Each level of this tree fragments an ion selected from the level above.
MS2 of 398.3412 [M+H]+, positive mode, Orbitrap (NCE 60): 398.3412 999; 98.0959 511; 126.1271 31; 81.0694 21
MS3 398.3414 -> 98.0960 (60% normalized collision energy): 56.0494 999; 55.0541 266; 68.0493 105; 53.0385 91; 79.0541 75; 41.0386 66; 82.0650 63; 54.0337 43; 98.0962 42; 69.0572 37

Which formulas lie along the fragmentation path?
C27H44NO+ -(C21H32O)-> C6H12N+
Question: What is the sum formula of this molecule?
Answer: C27H43NO
Question: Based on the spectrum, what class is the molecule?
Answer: Lipids and lipid-like molecules / Steroids and steroid derivatives
Question: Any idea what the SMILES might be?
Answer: CC1CCC2C(C)C3C(CC4C5CC=C6CC(O)CCC6(C)C5CCC43C)N2C1
Question: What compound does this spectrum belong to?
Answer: Solanidine
